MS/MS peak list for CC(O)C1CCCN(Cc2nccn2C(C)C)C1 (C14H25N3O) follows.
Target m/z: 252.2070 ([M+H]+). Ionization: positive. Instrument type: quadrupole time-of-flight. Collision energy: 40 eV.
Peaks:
BEGIN PEAKS
'81.045': 100 "C4H5N2+";
'98.097': 2 "C6H12N+";
'111.092': 4 "C6H11N2+";
'123.092': 36 "C7H11N2+";
'124.112': 5 "C8H14N+";
'142.123': 84 "C8H16NO+"
END PEAKS
CCS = 158.8
